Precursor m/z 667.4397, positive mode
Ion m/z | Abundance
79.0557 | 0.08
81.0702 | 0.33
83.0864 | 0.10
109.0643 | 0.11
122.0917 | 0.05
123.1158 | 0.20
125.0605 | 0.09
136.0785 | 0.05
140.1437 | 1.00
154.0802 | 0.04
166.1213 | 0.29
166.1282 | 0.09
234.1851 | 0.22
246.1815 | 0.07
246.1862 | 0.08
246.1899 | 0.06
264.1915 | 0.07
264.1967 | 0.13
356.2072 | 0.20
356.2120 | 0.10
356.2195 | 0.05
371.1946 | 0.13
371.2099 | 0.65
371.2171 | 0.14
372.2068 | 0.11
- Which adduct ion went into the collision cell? [2M+H]+
- Chemical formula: C17H27N5O2
- Which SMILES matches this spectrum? n1nncn1C1(CC(=O)NC2CC2C2CCCCC2)CCOCC1
- Instrument: Bruker timsTOF Pro 2
- CE: 60 eV
- Collision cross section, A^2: 262.4
